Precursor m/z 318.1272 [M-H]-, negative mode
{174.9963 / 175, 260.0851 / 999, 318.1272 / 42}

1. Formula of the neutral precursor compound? C16H21N3O2S
2. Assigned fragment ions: 260.0851 C13H14N3OS-
3. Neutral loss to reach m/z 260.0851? C3H6O
4. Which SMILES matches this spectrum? CC1(C)Cc2c(sc(NC(=O)N3CCCCC3)c2C#N)CO1
5. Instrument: Orbitrap ID-X
6. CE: 30% (normalized)
